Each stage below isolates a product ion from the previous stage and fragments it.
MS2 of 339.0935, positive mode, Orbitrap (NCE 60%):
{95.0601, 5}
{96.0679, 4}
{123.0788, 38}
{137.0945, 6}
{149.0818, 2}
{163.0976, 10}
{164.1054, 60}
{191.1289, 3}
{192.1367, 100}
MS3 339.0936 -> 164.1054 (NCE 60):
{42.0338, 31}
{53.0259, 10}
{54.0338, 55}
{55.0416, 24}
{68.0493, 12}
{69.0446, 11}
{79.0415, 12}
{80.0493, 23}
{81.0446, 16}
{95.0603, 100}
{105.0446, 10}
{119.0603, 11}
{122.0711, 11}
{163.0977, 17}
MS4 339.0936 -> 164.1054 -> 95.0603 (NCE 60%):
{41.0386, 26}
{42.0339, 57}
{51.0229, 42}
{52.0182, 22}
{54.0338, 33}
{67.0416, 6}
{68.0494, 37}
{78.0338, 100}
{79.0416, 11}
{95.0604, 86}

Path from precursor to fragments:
C14H19N4O2S2+ -(C6H7O2S2)-> C8H12N4+
adduct: [M+H]+
formula: C14H18N4O2S2
smiles: Cc1nc(N2CCCC2)nc(C)c1NS(=O)(=O)c1cccs1
